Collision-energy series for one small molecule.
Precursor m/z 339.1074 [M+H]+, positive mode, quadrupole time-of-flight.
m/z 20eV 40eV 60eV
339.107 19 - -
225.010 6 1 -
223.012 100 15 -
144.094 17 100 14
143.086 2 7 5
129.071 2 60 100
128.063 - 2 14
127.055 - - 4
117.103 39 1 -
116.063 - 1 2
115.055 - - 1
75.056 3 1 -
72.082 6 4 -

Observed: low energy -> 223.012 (C11H12Br+) base peak; high energy -> 129.071 (C10H9+) base peak.
fragments: 223.012 C11H12Br+, 144.094 C11H12+, 129.071 C10H9+, 128.063 C10H8+, 117.103 C5H13N2O+
formula: C16H23BrN2O
smiles: C(=O)(CNC(C)C)NC1CCCCc2cc(Br)ccc21
